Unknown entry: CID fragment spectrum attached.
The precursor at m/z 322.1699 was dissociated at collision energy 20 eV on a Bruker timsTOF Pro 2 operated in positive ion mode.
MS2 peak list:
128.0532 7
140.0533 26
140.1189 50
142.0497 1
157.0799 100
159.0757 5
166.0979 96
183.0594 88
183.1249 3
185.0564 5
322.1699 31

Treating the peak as [M+H]+ leaves a neutral of 322.1699 - 1.0073 = 321.1626 Da.
Exam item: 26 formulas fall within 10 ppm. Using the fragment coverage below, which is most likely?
C15H23N5OS +0.9 ppm, 97%
C12H24FN5O2S -2.6 ppm, 98%
C13H28N3O2PS -4.2 ppm, 96%
C12H27N5OS2 -9.6 ppm, 49%
Result: C15H23N5OS (+0.9 ppm, RDBE 7). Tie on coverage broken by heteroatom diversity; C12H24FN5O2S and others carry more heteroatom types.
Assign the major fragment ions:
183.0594 C8H11N2OS+, loss of C7H13N3
166.0979 C8H12N3O+, loss of C7H12N2S
157.0799 C7H13N2S+, loss of C8H11N3O
140.1189 C7H14N3+, loss of C8H10N2OS
140.0533 C7H10NS+, loss of C8H14N4O
Annotation: N(C(=O)NCCc1nc(C)c(C)s1)c1c(C)nn(CC)c1C, C15H23N5OS
